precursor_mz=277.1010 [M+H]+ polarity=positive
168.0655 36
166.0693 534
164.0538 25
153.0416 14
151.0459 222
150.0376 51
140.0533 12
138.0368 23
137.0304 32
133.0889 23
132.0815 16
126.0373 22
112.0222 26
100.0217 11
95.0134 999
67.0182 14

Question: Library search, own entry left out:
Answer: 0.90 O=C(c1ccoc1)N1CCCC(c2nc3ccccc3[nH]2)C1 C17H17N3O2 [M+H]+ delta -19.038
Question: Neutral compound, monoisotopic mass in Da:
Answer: 276.0932
Question: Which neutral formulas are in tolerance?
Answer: C10H19ClF2O4 (-1.0 ppm), C14H16N2O2S (+1.7 ppm), C19H13FO (-4.8 ppm); 36 CHNOPSFCl formulas within 10 ppm
Question: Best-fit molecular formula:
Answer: C14H16N2O2S
Question: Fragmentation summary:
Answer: 166.0693 C9H12NS+, 151.0459 C8H9NS+, 150.0376 C8H8NS+, 137.0304 C7H7NS+, 95.0134 C5H3O2+
Question: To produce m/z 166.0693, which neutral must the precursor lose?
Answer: C5H5NO2
Question: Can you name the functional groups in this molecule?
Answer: amide, piperidine, furan, thiazole
Question: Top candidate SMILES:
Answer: c1cc(C(=O)N2CCCC(c3nc(C)cs3)C2)co1
Question: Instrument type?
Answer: Bruker timsTOF Pro 2
Question: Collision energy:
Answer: 40 eV
Question: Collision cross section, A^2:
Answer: 156.7
